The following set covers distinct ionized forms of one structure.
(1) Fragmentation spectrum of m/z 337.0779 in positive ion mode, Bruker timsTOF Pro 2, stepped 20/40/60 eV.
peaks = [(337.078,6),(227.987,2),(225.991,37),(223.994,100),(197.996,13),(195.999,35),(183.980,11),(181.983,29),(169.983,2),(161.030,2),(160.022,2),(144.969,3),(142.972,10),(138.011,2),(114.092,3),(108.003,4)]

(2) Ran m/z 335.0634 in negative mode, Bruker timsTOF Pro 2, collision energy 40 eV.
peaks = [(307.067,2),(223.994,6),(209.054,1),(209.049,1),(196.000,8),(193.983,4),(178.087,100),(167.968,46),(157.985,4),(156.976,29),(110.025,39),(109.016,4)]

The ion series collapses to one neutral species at 336.0706 from 337.0779 as [M+H]+; 336.0707 from 335.0634 as [M-H]-.
1. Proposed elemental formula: C16H17ClN2O2S
2. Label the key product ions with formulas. from the [M+H]+ precursor, 223.994 C10H7ClNOS+; 195.999 C9H7ClNS+; 181.983 C8H5ClNS+; 142.972 C6H4ClS+; 108.003 C6H4S+
3. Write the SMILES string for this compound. O=C1CCC2(C(=O)NC3CCCC3)Sc3ccc(Cl)cc3N12
